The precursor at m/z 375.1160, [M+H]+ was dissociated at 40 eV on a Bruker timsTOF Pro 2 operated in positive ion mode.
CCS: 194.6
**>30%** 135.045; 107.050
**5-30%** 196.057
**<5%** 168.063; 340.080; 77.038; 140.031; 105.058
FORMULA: C19H16F2N2O4
SMILES: O=C(O)c1ccc(CNC(=O)C2CCN(c3ccc(F)c(F)c3)C2=O)cc1
